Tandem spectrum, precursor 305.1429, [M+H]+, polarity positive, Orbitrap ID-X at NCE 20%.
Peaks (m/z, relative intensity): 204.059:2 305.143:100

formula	C15H20N4OS
precursor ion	C15H21N4OS+
smiles	c1nc(NC2CCN(C3CCOCC3)C2)c2sccc2n1
